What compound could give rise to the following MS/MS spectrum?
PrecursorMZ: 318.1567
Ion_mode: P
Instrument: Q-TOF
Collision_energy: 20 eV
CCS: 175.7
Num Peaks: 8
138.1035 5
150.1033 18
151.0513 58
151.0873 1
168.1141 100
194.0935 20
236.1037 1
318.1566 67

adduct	[M+H]+
formula	C15H19N5O3
groups	methoxy; urea; pyridine; imidazole
smiles	COc1ccc(NC(=O)NC2CCOC2c2nccn2C)cn1
name	1-(6-methoxypyridin-3-yl)-3-[(2S,3S)-2-(1-methyl-1H-imidazol-2-yl)oxolan-3-yl]urea
